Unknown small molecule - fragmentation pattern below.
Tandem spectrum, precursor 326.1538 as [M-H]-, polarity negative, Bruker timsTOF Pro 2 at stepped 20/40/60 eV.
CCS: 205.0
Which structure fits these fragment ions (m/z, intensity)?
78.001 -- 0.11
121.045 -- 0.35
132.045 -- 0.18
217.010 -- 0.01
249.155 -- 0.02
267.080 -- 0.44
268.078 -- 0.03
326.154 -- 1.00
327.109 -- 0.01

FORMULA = C15H25N3O3S
SMILES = CC(C)C(O)C(=O)Nc1ccc(CN=S(C)(=O)N(C)C)cc1
